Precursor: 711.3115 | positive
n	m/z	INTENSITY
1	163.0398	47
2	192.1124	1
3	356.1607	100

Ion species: [2M+H]+. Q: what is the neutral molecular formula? C19H21N3O4. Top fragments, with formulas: 356.1607 C19H22N3O4+, 163.0398 C9H7O3+. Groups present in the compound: amide, methoxy, benzene ring, pyridine, piperazine. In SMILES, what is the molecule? COc1ccnc(N2CCN(C(=O)c3cccc4c3OCCO4)CC2)c1. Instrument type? Bruker timsTOF Pro 2. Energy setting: stepped 20/40/60 eV. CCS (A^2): 267.5.
